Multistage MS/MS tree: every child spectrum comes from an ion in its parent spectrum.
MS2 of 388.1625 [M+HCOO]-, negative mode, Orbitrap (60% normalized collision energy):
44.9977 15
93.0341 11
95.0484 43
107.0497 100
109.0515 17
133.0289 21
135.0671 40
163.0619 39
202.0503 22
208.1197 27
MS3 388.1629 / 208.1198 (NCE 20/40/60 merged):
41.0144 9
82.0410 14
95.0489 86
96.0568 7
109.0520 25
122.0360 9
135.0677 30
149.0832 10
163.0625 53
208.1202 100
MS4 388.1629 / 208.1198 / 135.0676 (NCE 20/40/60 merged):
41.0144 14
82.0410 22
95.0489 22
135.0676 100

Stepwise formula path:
C18H22N5O5-, minus C9H8O4 gives C9H14N5O-, minus C3H7NO gives C6H7N4-
{"formula": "C17H21N5O3", "smiles": "Cc1nnc2n1CC(C(=O)N(C)C)N(C(=O)Cc1cccc(O)c1)C2"}
